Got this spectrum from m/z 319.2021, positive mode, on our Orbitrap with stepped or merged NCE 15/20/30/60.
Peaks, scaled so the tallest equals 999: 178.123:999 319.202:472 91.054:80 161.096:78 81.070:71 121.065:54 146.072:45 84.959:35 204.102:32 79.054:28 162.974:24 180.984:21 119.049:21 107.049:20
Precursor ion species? [M+H]+
Monoisotopic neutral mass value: 318.1943
Proposed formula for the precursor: C18H27N2O3+
Fragment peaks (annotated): 204.102 C12H14NO2+; 178.123 C11H16NO+; 161.096 C11H13O+; 146.072 C10H10O+; 121.065 C8H9O+; 91.054 C7H7+; 81.070 C6H9+
Assign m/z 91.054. C7H7+
Precursor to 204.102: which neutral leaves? C6H13NO
Are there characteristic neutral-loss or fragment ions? 91.054 = benzyl/tropylium
Determine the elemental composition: C18H26N2O3
How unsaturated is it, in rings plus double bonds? 7
Annotated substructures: alcohol, methoxy, urea, benzene ring, pyrrolidine
Putative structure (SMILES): COc1ccccc1C1CCN(C(=O)NC2CCC(O)CC2)C1
